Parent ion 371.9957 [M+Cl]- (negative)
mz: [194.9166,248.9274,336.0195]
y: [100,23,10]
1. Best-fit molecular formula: C16H13Cl2NO3
2. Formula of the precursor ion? C16H13Cl3NO3-
3. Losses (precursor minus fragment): ClH (hydrogen chloride) to 336.0195
4. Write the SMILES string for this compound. Cc1ccc(Cl)cc1NC(=O)COC(=O)c1cccc(Cl)c1
5. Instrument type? Orbitrap ID-X
6. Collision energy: 15% (normalized)
